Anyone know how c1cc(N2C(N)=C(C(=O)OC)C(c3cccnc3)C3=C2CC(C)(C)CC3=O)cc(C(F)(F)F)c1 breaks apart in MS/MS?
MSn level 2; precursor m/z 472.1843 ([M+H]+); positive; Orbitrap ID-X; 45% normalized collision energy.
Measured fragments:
m/z|rel_int [%]|ion
80.049|90|C5H6N+
83.049|8|C5H7O+
279.112|7|C17H15N2O2+
280.120|8|C17H16N2O2+
356.100|11|C19H13F3N3O+
361.115|47|
379.126|28|C19H18F3N2O3+
393.142|100|C20H20F3N2O3+
396.166|7|
412.163|9|C23H21F3N3O+
440.158|59|C24H21F3N3O2+
